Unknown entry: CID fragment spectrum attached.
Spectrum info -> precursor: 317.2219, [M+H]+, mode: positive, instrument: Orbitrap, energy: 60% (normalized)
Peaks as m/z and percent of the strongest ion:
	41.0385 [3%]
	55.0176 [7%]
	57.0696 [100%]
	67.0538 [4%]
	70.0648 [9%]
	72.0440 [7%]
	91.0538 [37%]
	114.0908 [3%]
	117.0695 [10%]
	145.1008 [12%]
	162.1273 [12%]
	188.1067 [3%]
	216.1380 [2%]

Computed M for [M+H]+: 317.2219 - 1.0073 = 316.2146
Of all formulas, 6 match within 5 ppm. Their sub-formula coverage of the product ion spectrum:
C19H28N2O2 -1.4 ppm, 100%
C12H25FN8O +3.4 ppm, 88%
C12H28N8S -3.6 ppm, 79%
Best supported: C19H28N2O2, mass error -1.4 ppm, RDBE 7.
Identify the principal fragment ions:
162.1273 C11H16N+, loss of C8H13NO2
145.1008 C11H13+, loss of C8H16N2O2
117.0695 C9H9+, loss of C10H20N2O2
91.0538 C7H7+, loss of C12H22N2O2; benzyl/tropylium
72.0440 C3H6NO+, loss of C16H23NO
70.0648 C4H8N+, loss of C15H21NO2; pyrrolinium (proline/pyrrolidine immonium)
67.0538 C5H7+, loss of C14H22N2O2
57.0696 C4H9+, loss of C15H20N2O2; butyl cation
55.0176 C3H3O+, loss of C16H26N2O
Our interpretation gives N-[3-(2-benzylpyrrolidin-1-yl)-3-oxopropyl]-2,2-dimethylpropanamide (C19H28N2O2): c1ccccc1CC1CCCN1C(=O)CCNC(=O)C(C)(C)C
